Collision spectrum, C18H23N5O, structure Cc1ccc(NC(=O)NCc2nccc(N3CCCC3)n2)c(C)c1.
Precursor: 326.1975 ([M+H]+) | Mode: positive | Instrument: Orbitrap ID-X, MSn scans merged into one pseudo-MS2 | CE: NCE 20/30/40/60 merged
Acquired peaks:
>30%: 179.129 [C9H15N4+]; 205.108 [C10H13N4O+]. 5-30%: 70.065 [C4H8N+]; 93.045 [C5H5N2+]; 108.056 [C5H6N3+]; 150.102 [C8H12N3+]; 162.102 [C9H12N3+]. <5%: 66.034.
